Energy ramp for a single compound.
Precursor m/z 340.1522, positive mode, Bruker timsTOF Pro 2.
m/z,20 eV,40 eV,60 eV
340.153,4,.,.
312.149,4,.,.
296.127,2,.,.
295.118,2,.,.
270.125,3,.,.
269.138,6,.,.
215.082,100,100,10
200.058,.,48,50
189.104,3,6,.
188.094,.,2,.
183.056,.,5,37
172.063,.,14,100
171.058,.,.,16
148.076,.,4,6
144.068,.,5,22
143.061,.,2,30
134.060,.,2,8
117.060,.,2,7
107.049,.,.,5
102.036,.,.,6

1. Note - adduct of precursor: [M+H]+
2. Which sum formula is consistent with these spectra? C16H17N7O2
3. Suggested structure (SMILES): COc1ccccc1-n1ncc(C(=O)NC2(c3nnn[nH]3)CC2)c1C
